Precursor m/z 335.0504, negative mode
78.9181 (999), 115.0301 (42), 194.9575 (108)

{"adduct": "[M-H]-", "formula": "C14H17BrN4O", "precursor_ion": "C14H16BrN4O-", "fragments": "194.9575 C7H4BrN2-; 115.0301 C7H3N2-; 78.9181 Br-", "rdbe": "8", "groups": "amide, secondary amine, benzene ring, piperidine, pyrazole, aryl bromide", "smiles": "c1c(Br)ccc2[nH]nc(C(=O)NC3CCNC(C)C3)c12", "name": "5-bromo-N-(2-methylpiperidin-4-yl)-1H-indazole-3-carboxamide", "instrument": "Bruker timsTOF Pro 2", "collision_energy": "60 eV", "ccs": "176.6"}
